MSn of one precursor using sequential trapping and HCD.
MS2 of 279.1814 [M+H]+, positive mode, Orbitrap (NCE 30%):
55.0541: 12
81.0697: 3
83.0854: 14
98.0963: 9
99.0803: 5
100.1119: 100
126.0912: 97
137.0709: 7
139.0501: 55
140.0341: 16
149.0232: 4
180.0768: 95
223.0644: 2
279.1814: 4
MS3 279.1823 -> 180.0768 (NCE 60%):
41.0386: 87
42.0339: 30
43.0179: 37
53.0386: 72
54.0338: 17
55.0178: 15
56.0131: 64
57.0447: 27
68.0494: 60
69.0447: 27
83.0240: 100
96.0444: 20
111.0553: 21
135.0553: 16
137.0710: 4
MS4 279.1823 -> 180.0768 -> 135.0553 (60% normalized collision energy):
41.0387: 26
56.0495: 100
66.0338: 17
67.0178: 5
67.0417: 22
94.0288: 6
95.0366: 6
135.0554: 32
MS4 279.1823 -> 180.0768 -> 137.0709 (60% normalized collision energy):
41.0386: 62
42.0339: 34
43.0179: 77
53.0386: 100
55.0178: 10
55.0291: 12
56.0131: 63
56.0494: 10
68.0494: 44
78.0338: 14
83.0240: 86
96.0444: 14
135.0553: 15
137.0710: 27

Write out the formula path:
C14H23N4O2+ -(C6H13N)-> C8H10N3O2+ -(CH3NO)-> C7H7N2O+
C14H23N4O2+ -(C6H13N)-> C8H10N3O2+ -(CHNO)-> C7H9N2O+
Formula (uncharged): C14H22N4O2
Best-matching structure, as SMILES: Cc1nnc(C2CC(NC(=O)N3CCCCCC3)C2)o1
